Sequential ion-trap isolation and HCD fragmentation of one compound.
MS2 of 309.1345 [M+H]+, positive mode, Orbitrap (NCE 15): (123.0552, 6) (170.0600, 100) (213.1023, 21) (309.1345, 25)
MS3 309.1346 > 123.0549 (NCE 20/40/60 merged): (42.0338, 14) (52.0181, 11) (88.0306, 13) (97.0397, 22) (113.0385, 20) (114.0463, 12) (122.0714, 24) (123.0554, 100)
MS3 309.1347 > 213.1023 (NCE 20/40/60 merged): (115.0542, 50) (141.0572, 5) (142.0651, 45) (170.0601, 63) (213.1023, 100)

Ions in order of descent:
C17H17N4O2+ -(C11H10N2O)-> C6H7N2O+
C17H17N4O2+ -(C4H4N2O)-> C13H13N2O+
Formula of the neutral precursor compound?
C17H16N4O2
Give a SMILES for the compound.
O=C(NCCn1ncccc1=O)c1ccc(-n2cccc2)cc1
